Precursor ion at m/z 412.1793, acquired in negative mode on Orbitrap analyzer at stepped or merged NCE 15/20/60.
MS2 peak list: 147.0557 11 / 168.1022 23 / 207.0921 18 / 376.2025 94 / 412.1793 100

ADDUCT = [M+Cl]-
CANDIDATE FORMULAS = C23H27N3O2 (-1.1 ppm), C10H26F3N9O3 (-3.1 ppm), C12H29F2N5O6 (+3.5 ppm); 22 CHNOPSFCl formulas within 5 ppm
FORMULA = C23H27N3O2
FRAGMENTS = 376.2025 C23H26N3O2-; 207.0921 C14H11N2-; 168.1022 C9H14NO2-
SMILES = O=C(NC1CCCCCC1CO)C(c1ccccc1)n1cnc2ccccc21
